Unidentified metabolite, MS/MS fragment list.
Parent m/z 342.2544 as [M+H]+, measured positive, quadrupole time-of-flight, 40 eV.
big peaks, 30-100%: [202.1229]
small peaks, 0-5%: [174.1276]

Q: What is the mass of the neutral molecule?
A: 341.2467
Q: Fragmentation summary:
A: 202.1229 C13H16NO+; 174.1276 C12H16N+
Q: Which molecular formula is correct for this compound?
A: C21H31N3O
Q: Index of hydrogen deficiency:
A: 8
Q: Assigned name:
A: 4-(azepan-1-yl)-N-cyclopropyl-N-(piperidin-4-yl)benzamide
Q: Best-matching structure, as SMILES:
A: O=C(c1ccc(N2CCCCCC2)cc1)N(C1CCNCC1)C1CC1
